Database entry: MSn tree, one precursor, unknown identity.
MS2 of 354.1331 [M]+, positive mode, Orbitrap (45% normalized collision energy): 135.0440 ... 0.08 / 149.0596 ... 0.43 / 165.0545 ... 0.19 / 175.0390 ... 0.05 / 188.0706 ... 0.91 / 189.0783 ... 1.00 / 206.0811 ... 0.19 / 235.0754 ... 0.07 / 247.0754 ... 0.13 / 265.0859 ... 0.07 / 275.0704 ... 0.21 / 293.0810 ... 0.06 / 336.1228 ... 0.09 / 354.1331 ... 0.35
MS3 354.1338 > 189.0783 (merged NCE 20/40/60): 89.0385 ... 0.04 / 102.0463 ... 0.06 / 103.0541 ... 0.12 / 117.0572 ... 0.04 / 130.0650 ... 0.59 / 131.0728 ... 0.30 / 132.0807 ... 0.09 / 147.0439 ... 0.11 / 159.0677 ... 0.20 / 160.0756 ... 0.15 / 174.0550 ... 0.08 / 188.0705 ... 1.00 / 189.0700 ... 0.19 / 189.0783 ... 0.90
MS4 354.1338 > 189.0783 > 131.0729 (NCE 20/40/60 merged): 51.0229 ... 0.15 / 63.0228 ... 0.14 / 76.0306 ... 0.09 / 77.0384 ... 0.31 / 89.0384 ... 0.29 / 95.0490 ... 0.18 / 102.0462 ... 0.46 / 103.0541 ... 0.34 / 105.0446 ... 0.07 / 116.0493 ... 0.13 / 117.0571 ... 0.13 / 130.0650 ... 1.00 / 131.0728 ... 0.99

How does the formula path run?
C20H20NO5+ -(C9H9O3)-> C11H11NO2+ -(C2H2O2)-> C9H9N+
What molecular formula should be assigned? C20H20NO5+
Assigned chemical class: Alkaloids and derivatives > Protoberberine alkaloids and derivatives
Library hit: Hydroprotopine
What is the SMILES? c1c2c(cc3c1OCO3)C1(O)Cc3ccc4c(c3C[N+]1(C)CC2)OCO4
